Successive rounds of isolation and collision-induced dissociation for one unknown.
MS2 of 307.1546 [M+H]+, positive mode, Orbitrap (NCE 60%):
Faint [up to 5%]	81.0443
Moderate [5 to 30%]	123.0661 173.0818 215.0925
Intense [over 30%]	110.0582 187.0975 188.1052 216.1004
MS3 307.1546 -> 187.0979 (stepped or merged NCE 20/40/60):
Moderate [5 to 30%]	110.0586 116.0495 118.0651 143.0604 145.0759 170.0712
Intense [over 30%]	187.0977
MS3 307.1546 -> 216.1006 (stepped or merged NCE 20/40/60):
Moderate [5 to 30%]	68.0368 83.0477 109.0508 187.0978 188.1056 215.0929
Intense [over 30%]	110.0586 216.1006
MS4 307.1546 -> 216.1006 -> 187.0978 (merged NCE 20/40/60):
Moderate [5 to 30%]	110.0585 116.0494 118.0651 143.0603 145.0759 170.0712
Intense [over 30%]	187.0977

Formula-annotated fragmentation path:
C18H19N4O+ -(C8H8O)-> C10H11N4+
C18H19N4O+ -(C7H7)-> C11H12N4O+ -(CHO)-> C10H11N4+
Q: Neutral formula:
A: C18H18N4O
Q: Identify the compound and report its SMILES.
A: Nc1ncc(Cc2ccc(OCc3ccccc3)cc2)c(N)n1
